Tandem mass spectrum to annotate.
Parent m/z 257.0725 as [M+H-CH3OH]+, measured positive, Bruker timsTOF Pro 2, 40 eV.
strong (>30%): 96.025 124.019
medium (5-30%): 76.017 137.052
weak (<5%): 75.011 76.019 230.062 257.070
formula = C15H13FN2O3
smiles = COC(=O)c1ccccc1N(C)C(=O)c1cncc(F)c1
name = methyl 2-(N-methyl-5-fluoropyridine-3-amido)benzoate
